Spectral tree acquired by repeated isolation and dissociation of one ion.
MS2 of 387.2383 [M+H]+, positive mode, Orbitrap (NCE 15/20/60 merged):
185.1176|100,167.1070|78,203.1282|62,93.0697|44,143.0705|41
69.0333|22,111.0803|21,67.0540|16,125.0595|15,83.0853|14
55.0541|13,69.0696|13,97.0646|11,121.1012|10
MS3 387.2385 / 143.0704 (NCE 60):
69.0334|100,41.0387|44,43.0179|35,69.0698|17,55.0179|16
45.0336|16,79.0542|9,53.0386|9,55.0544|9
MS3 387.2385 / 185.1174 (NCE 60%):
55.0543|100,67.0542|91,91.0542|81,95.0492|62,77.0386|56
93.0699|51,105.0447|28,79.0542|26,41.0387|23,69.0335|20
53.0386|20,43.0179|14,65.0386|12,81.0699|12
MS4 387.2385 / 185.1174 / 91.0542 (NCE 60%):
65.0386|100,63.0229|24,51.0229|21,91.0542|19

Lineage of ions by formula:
C20H35O7+, minus C13H24O4 gives C7H11O3+
C20H35O7+, minus C10H18O4 gives C10H17O3+, minus C3H10O3 gives C7H7+
{"formula": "C20H34O7", "smiles": "O=C(OC(C)CC1CCC(C(C)C(=O)O)O1)C(C)C1CCC(CC(C)O)O1", "name": "2-[5-[2-[2-[5-(2-hydroxypropyl)oxolan-2-yl]propanoyloxy]propyl]oxolan-2-yl]propanoic acid"}
